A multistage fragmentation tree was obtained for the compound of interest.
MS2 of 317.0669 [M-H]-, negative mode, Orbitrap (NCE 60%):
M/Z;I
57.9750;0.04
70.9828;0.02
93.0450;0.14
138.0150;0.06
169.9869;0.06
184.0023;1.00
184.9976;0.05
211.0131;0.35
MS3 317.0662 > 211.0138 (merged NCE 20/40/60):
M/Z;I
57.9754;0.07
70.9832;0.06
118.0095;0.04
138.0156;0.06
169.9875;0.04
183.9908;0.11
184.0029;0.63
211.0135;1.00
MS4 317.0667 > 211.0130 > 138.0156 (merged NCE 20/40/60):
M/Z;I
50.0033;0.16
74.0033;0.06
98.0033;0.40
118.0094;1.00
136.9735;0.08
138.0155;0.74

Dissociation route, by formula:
C15H11F2N4S- -(C6H6N2)-> C9H5F2N2S-
Candidate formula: C15H12F2N4S. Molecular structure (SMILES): Fc1cc(F)c2nc(NC3CN(c4ccccn4)C3)sc2c1.
